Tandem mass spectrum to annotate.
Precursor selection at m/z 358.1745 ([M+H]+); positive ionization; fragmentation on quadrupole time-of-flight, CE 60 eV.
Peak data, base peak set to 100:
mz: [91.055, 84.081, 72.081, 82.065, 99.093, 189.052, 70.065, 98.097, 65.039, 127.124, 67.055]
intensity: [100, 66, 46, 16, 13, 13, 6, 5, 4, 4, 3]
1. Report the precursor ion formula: C17H23F3N3O2+
2. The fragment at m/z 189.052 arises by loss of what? C8H15N3O
3. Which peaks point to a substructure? 91.055 = benzyl/tropylium; 84.081 = tetrahydropyridinium (piperidine type)
4. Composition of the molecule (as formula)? C17H22F3N3O2
5. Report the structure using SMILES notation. O=C(NCc1ccccc1OCC(F)(F)F)N1CCN2CCC1CC2
